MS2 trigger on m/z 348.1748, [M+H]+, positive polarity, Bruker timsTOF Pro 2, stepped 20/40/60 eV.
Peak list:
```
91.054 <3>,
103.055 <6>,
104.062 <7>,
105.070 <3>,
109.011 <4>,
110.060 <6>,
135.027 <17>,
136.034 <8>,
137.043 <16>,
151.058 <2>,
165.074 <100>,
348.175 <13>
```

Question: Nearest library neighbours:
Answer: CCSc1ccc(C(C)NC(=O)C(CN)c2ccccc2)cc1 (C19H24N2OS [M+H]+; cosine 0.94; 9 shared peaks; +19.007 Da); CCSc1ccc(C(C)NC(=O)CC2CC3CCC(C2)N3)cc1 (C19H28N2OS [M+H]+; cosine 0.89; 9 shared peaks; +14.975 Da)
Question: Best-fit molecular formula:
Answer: C18H25N3O2S
Question: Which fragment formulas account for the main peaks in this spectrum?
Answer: 165.074 C10H13S+, 137.043 C8H9S+, 135.027 C8H7S+
Question: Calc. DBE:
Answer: 8
Question: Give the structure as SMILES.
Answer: CCSc1ccc(C(C)NC(=O)N(C)Cc2c(C)noc2C)cc1
